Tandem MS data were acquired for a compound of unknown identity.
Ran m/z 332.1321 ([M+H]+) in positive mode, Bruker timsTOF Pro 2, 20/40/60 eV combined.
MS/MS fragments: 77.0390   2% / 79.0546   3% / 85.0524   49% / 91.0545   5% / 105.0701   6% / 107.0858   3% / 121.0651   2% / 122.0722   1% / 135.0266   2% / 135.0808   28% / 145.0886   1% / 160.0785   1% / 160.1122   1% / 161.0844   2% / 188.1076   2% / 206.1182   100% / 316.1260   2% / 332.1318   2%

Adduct [M+H]+ -> M = 332.1321 - 1.0073 = 331.1248 Da
Accurate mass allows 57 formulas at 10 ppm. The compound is C18H21NO3S (+1.8 ppm, 9 rings plus double bonds).
Reading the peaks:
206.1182 C12H16NO2+, loss of C6H6OS
135.0808 C9H11O+, loss of C9H11NO2S
105.0701 C8H9+, loss of C10H13NO3S
91.0545 C7H7+, loss of C11H15NO3S
85.0524 C4H7NO+, loss of C14H15O2S
Product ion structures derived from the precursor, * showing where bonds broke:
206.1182 *CCNC(=O)COc1cc(C)ccc1C
135.0808 *COc1cc(C)ccc1C
105.0701 *c1cc(C)ccc1C
85.0524 *CCNC(=O)C*
The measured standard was N-[2-(benzenesulfinyl)ethyl]-2-(2,5-dimethylphenoxy)acetamide (C18H21NO3S), SMILES Cc1ccc(C)c(OCC(=O)NCCS(=O)c2ccccc2)c1.
